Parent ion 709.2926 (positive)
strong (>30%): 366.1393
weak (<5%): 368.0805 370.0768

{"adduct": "[2M+Na]+", "neutral_mass": "343.1508", "formula": "C16H20F3N3O2", "precursor_ion": "C32H40F6N6NaO4+", "instrument": "Bruker timsTOF Pro 2", "collision_energy": "stepped 20/40/60 eV", "ccs": "259.4"}
